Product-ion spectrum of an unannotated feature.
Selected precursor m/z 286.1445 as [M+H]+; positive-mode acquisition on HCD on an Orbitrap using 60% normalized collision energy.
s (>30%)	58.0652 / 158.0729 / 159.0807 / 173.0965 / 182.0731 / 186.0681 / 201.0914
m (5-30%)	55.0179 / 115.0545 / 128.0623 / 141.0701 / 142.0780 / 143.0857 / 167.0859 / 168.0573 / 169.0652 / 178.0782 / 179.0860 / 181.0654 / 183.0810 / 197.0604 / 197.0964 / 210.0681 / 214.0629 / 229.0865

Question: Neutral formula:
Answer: C17H19NO3
Question: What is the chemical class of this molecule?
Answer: Alkaloids and derivatives > Amaryllidaceae alkaloids > Galanthamine-type amaryllidaceae alkaloids
Question: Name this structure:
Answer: Galanthaminone
Question: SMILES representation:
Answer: COc1ccc2c3c1OC1CC(=O)C=CC31CCN(C)C2
